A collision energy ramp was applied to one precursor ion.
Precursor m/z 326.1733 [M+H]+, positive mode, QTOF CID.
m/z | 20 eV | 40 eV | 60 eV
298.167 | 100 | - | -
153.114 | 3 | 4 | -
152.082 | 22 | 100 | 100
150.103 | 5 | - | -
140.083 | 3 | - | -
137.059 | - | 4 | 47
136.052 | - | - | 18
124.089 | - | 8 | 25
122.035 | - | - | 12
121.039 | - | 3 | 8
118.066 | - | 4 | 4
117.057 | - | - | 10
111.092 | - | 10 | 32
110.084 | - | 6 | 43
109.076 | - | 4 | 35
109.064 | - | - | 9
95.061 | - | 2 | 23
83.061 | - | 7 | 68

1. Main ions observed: 152.082 C7H10N3O+, 136.052 C6H6N3O+, 124.089 C6H10N3+, 111.092 C6H11N2+, 110.084 C6H10N2+, 109.076 C6H9N2+, 95.061 C5H7N2+
2. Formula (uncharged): C16H19N7O
3. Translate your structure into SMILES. Cc1ccccc1-c1nnn(CC(=O)Nc2c(C)nn(C)c2C)n1
